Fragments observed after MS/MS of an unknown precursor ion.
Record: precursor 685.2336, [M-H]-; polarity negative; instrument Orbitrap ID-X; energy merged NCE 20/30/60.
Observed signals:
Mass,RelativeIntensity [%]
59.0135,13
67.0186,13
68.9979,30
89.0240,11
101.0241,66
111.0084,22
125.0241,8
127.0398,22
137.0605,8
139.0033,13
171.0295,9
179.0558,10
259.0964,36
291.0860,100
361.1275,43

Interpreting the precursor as [M-H]- gives M = 685.2336 + 1.0073, i.e. 686.2409 Da.
At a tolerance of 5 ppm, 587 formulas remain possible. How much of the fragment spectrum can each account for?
C28H34N10O11 0.0 ppm, 100%
C32H43FO13S +0.1 ppm, 100%
C36H38N4O8S -0.2 ppm, 100%
C31H42O17 -1.9 ppm, 100%
Coverage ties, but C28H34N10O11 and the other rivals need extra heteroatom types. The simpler C31H42O17 is right (-1.9 ppm; RDBE 11).
Top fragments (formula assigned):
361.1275 C19H21O7-, loss of C12H20O10
291.0860 C15H15O6-, loss of C16H26O11
259.0964 C15H15O4-, loss of C16H26O13
127.0398 C6H7O3-, loss of C25H34O14
111.0084 C5H3O3-, loss of C26H38O14
101.0241 C4H5O3-, loss of C27H36O14
68.9979 C3HO2-, loss of C28H40O15
The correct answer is Excelside b, C31H42O17, SMILES CC=C1C(OC2OC(COC3OC(CO)C(O)C(O)C3O)C(O)C(O)C2O)OC=C(C(=O)OC)C1CC(=O)OCCc1ccc(O)cc1.
A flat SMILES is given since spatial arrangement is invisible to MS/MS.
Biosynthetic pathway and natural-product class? Terpenoids / Monoterpenoids / Secoiridoid monoterpenoids
Occurrence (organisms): Fraxinus excelsior, Fraxinus angustifolia
